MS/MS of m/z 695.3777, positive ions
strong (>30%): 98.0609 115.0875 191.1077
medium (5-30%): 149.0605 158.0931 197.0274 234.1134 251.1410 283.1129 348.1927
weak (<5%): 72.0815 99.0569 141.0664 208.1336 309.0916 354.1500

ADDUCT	[2M+H]+
FORMULA	C18H25N3O4
FRAGMENTS	348.1927 C18H26N3O4+; 234.1134 C13H16NO3+; 191.1077 C12H15O2+; 158.0931 C6H12N3O2+; 149.0605 C9H9O2+; 115.0875 C5H11N2O+; 98.0609 C5H8NO+
SMILES	CN1CC(NC(=O)NCC(C)(C)c2ccc3c(c2)OCCO3)CC1=O
INSTRUMENT	Bruker timsTOF Pro 2
COLLISION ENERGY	60 eV
CCS	252.8
